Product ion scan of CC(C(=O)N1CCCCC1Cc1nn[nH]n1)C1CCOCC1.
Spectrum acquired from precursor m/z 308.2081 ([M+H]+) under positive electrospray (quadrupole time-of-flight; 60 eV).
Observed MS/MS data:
abundant (30-100%)	83.0500 [C5H7O+] 84.0814 [C5H10N+] 97.0655 [C6H9O+]
less abundant (5-30%)	79.0549 [C6H7+] 95.0863 [C7H11+] 140.1190
low abundance (0-5%)	77.0390 [C6H5+] 93.0702 [C7H9+]
CCS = 172.2
